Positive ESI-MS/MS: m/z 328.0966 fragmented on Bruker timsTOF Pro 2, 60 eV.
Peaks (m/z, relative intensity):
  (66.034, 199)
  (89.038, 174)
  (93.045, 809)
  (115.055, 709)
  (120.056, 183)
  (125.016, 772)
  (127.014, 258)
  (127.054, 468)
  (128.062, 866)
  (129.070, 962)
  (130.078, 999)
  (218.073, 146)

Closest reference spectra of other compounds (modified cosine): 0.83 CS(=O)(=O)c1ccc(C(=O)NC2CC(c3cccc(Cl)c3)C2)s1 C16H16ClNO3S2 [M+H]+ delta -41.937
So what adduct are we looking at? [M+H]+
Neutral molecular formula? C16H14ClN5O
Functional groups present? amide, benzene ring, pyridine, pyrrolidine, aryl chloride
Elucidated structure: C1CC(c2cccc(Cl)c2)CN1C(=O)c1ccc2nnnn2c1
Substance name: 3-(3-chlorophenyl)-1-{[1,2,3,4]tetrazolo[1,5-a]pyridine-6-carbonyl}pyrrolidine
